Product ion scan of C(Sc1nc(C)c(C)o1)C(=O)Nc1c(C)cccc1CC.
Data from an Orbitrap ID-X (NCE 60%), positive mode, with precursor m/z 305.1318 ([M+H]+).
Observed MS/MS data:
m/z: 42.034,54.033,55.054,58.995,67.041,82.065,98.060,100.021,110.060,120.080,128.016,133.088,134.096,136.112,142.032,144.080,148.112,158.096,170.027,174.091
int: 12,10,68,7,4,100,20,36,5,12,31,6,9,6,88,14,4,10,8,6
